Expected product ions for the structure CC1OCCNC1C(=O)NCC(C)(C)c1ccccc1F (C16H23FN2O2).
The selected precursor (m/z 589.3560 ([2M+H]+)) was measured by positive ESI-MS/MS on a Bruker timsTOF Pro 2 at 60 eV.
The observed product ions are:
strong (above 30% of base peak): 100.076 [C5H10NO+]
medium (5-30%): 82.065 [C5H8N+], 102.092 [C5H12NO+], 151.092 [C10H12F+]
Ion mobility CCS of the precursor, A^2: 235.7
